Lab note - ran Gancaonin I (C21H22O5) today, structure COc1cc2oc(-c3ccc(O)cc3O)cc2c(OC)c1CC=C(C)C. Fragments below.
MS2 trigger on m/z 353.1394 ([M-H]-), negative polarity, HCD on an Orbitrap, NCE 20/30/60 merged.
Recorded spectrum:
107.0502 54
109.0295 66 C6H5O2-
145.0295 83 C9H5O2-
159.0451 39 C10H7O2-
171.0451 28 C11H7O2-
173.0242 337 C10H5O3-
185.0605 37
240.0417 85 C14H8O4-
268.0363 206 C15H8O5-
280.0362 180
283.0596 64 C16H11O5-
295.0594 118
295.0959 70 C18H15O4-
323.0905 260 C19H15O5-
338.1137 999
353.1368 976
